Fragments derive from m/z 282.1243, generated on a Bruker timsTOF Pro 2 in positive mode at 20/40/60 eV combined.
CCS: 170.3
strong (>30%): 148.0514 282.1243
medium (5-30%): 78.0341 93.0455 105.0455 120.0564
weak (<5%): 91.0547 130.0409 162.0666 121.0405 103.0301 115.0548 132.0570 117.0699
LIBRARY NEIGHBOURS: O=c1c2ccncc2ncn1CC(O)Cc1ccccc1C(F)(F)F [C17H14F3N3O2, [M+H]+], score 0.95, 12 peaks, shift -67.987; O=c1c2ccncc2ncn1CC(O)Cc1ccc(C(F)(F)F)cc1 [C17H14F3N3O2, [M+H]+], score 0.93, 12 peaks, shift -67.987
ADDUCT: [M+H]+
FORMULA: C16H15N3O2
DIAGNOSTIC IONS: 91.0547 = benzyl/tropylium
SMILES: O=c1c2ccncc2ncn1CC(O)Cc1ccccc1
